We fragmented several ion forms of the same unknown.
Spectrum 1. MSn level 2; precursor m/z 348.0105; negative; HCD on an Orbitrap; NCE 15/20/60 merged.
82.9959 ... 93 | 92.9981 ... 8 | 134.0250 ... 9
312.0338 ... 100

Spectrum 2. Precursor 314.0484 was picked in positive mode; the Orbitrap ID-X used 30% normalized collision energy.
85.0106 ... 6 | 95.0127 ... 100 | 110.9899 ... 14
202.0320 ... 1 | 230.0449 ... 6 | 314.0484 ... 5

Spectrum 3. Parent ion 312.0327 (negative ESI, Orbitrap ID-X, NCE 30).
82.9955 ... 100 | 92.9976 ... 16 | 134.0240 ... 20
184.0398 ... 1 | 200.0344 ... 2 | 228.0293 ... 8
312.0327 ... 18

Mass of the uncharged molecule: 313.0411 from 348.0105 as [M+Cl]-, 313.0411 from 314.0484 as [M+H]+, 313.0400 from 312.0327 as [M-H]-.
{"formula": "C16H11NO4S", "fragments": "from the [M+H]+ precursor, 230.0449 C12H8NO4+, 110.9899 C5H3OS+, 95.0127 C5H3O2+, 85.0106 C4H5S+", "smiles": "c1csc(C(=O)Nc2cccc(OC(=O)c3ccco3)c2)c1"}
